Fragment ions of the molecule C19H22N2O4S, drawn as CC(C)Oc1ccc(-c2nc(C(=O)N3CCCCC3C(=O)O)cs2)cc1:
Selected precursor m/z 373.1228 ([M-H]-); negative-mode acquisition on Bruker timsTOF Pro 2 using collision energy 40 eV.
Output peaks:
168.049, 1.00
175.010, 0.30 C9H5NOS-
285.070, 0.18 C15H13N2O2S-
286.077, 0.17 C15H14N2O2S-
118.030, 0.09 C7H4NO-
312.057, 0.08 C16H12N2O3S-
135.999, 0.04
329.133, 0.03 C18H21N2O2S-
218.063, 0.03 C12H12NOS-
202.033, 0.03 C11H8NOS-
253.098, 0.02
142.031, 0.02
Ion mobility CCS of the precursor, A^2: 207.1
